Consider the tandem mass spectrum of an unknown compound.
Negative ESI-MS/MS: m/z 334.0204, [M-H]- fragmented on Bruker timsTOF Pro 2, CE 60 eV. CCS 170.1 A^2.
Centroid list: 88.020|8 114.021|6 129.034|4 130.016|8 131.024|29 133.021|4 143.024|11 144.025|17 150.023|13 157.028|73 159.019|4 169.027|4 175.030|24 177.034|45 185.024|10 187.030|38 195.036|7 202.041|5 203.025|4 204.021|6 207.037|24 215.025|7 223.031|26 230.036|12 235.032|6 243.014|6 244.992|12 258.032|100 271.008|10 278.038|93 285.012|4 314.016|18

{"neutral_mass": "335.0273", "precursor_ion": "C15H7ClF2N3O2-", "neutral_losses": "FH (hydrogen fluoride) to 314.016", "formula": "C15H8ClF2N3O2", "rdbe": "12", "groups": "amide; benzene ring; pyrimidine; aryl fluoride; aryl chloride", "smiles": "O=C(Nc1cc2c(=O)[nH]cnc2cc1F)c1ccc(F)c(Cl)c1", "name": "3-chloro-4-fluoro-N-(7-fluoro-4-oxo-3,4-dihydroquinazolin-6-yl)benzamide"}
